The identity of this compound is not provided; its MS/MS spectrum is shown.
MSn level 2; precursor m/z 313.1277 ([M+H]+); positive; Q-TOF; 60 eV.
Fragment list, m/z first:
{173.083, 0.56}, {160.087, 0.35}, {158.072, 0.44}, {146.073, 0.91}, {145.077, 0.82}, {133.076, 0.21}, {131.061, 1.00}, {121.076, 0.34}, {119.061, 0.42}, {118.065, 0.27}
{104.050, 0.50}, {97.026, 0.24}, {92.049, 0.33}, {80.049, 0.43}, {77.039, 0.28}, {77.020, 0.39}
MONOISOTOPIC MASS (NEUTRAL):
312.1198
Looking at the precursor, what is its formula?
C14H16F3N4O+
Base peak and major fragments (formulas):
173.083 C9H9N4+, 160.087 C9H10N3+, 131.061 C8H7N2+, 104.050 C7H6N+, 77.020 C3H3F2+
Ion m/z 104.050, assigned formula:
C7H6N+
Which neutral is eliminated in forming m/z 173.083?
C5H7F3O
Diagnostic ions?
77.039 = phenyl
Which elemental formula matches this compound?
C14H15F3N4O
Number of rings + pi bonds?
8
What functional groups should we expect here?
amide, aniline nitrogen, benzene ring, pyrazole, trifluoromethyl
Candidate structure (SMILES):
Cn1cc(Nc2cccc(NC(=O)CCC(F)(F)F)c2)cn1
Name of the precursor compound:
4,4,4-trifluoro-N-{3-[(1-methyl-1H-pyrazol-4-yl)amino]phenyl}butanamide
